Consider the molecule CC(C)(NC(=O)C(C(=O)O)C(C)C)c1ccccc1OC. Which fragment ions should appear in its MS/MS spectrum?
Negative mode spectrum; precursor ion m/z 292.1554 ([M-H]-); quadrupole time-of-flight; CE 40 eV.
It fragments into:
216.1374: 18 C14H18NO-
200.1091: 17 C13H14NO-
174.0931: 4 C11H12NO-
159.0824: 4
158.0614: 5 C10H8NO-
148.0884: 4 C10H12O-
140.1079: 21 C8H14NO-
133.0661: 100 C9H9O-
107.0495: 6 C7H7O-
100.0762: 32 C5H10NO-
99.0812: 6
93.0341: 4 C6H5O-
84.0445: 9 C4H6NO-
83.0494: 46 C5H7O-
82.0659: 3 C5H8N-
77.0389: 24 C6H5-
